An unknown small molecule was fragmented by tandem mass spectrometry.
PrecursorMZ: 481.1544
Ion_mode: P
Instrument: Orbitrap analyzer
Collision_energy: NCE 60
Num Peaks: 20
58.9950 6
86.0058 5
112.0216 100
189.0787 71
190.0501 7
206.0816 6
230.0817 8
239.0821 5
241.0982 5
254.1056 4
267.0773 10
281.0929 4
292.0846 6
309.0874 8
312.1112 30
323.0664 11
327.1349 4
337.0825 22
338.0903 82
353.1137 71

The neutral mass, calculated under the [M+H]+ assumption, is 481.1544 - 1.0073 = 480.1471 Da.
Elemental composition C24H24N4O5S (+0.8 ppm, RDBE 15), picked from 180 formulas within 5 ppm.
With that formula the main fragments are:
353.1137 C19H17N2O5+, loss of C5H8N2S
337.0825 C18H13N2O5+, loss of C6H12N2S
309.0874 C17H13N2O4+, loss of C7H12N2OS
206.0816 C11H12NO3+, loss of C13H13N3O2S
190.0501 C10H8NO3+, loss of C14H17N3O2S
189.0787 C11H11NO2+, loss of C13H14N3O3S
112.0216 C5H6NS+, loss of C19H19N3O5
Fragment-to-structure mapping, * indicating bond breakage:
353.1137 *C(=O)Nc1ccc(Oc2ccnc3cc(OC)c(OC)cc23)cc1OC
206.0816 *Oc1ccnc2cc(OC)c(OC)cc12
189.0787 *c1ccnc2cc(OC)c(OC)cc12
112.0216 *C(C)c1nccs1
Match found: C24H24N4O5S / COc1cc(Oc2ccnc3cc(OC)c(OC)cc23)ccc1NC(=O)NC(C)c1nccs1
